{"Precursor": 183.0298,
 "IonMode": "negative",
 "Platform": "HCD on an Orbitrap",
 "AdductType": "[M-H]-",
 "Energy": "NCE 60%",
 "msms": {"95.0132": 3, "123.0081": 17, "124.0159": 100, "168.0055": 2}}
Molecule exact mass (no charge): 184.0372. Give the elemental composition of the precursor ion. C8H7O5-. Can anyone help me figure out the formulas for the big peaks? 123.0081 C6H3O3-, 95.0132 C5H3O2-. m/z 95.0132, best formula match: C5H3O2-. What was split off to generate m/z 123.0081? C2H4O2. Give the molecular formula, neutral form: C8H8O5. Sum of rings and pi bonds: 5. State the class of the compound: Benzenoids > Benzene and substituted derivatives. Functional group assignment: carboxylic acid, phenol, methoxy, benzene ring. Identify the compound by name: 2,3-Dihydroxy-4-methoxybenzoic acid. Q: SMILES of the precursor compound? COc1ccc(C(=O)O)c(O)c1O.
